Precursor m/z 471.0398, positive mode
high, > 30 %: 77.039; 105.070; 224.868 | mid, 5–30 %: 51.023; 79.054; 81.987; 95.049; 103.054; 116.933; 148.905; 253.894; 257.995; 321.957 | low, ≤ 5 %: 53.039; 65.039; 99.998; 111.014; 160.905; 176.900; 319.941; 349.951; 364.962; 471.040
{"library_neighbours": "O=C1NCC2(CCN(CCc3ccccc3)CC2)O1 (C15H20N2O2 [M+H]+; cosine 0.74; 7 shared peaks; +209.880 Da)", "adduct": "[M+H]+", "formula": "C19H23BrN2O3S2", "precursor_ion": "C19H24BrN2O3S2+", "fragments": "224.868 C4H2BrO2S2+; 105.070 C8H9+; 79.054 C6H7+; 77.039 C6H5+; 51.023 C4H3+", "smiles": "S(=O)(=O)(c1ccc(Br)s1)N1CCC(C)(C(=O)NCc2ccccc2C)CC1", "name": "1-[(5-BROMOTHIOPHEN-2-YL)SULFONYL]-4-METHYL-N-[(2-METHYLPHENYL)METHYL]PIPERIDINE-4-CARBOXAMIDE", "instrument": "Orbitrap ID-X, MSn scans merged into one pseudo-MS2", "collision_energy": "stepped or merged NCE 20/30/40/60"}
